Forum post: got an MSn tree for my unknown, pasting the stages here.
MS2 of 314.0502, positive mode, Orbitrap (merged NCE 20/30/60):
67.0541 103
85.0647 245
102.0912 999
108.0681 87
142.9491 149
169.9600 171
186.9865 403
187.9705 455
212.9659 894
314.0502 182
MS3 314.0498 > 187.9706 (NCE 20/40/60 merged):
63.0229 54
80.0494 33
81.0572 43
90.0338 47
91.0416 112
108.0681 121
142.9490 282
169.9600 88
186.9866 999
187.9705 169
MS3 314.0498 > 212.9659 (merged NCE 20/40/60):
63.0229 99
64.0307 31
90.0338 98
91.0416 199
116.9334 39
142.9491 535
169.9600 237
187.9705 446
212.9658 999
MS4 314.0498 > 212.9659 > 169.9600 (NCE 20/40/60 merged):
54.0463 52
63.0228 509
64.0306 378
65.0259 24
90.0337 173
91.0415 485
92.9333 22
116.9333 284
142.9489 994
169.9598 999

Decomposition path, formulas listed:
C12H17BrN3O2+ -(C5H11NO)-> C7H6BrN2O+ -(CHNO)-> C6H5BrN+
1. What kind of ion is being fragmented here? [M+H]+
2. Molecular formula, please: C12H16BrN3O2
3. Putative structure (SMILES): Cc1nc(NC(=O)NCC2CCCO2)ccc1Br
